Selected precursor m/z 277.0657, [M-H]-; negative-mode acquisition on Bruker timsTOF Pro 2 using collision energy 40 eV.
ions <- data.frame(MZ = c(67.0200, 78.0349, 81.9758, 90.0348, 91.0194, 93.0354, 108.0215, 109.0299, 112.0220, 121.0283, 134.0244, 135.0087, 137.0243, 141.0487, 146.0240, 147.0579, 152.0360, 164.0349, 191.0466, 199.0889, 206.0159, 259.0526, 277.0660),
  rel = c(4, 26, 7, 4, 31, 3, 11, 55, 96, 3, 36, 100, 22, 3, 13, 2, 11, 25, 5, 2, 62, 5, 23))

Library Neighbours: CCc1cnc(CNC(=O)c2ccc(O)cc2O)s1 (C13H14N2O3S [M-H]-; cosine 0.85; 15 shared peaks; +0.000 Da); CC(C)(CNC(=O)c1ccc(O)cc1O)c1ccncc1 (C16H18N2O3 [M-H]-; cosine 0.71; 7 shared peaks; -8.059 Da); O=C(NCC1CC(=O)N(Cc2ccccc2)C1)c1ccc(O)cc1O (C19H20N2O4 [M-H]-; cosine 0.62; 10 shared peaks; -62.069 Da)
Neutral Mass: 278.0725
Formula: C13H14N2O3S
Fragments: 135.0087 C7H3O3-, 112.0220 C5H6NS-, 109.0299 C6H5O2-
Rdbe: 8
Smiles: Cc1nc(CNC(=O)c2ccc(O)cc2O)sc1C
Name: N-[(4,5-dimethyl-1,3-thiazol-2-yl)methyl]-2,4-dihydroxybenzamide
